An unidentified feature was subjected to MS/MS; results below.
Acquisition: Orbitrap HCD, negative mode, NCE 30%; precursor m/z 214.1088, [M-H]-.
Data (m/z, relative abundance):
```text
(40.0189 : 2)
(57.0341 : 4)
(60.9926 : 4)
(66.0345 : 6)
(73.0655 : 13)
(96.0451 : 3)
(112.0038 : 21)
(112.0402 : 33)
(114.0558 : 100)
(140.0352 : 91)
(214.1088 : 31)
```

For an [M-H]- ion, the uncharged species has mass 214.1088 + 1.0073 = 215.1161 Da.
Only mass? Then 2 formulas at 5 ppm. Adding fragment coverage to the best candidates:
C10H17NO4 +1.5 ppm, 99%
C11H13N5 -4.7 ppm, 3%
Flag: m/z 114.0558 has no C11H13N5-derived formula; C10H17NO4 gives C5H8NO2-.
C10H17NO4 was retained as the molecular formula: +1.5 ppm, RDBE 3, best fragment agreement.
Consistent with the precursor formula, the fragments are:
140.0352 C6H6NO3-, loss of C4H10O
114.0558 C5H8NO2-, loss of a Boc group, as isobutene + CO2 (C5H8O2)
112.0402 C5H6NO2-, loss of C5H10O2
112.0038 C4H2NO3-, loss of C6H14O
73.0655 C4H9O-, loss of C6H7NO3
66.0345 C4H4N-, loss of C6H12O4
57.0341 C3H5O-, loss of C7H11NO3
Proposed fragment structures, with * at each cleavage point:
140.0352 *C(=O)N1CCCC1C(=O)O
114.0558 *N1CCCC1C(=O)O
112.0402 *N1CCCC1C(=O)O
73.0655 *OC(C)(C)C
Final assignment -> N-Boc-D-proline, C10H17NO4, CC(C)(C)OC(=O)N1CCCC1C(=O)O
A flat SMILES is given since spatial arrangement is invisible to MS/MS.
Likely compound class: Amino acids, peptides, and analogues
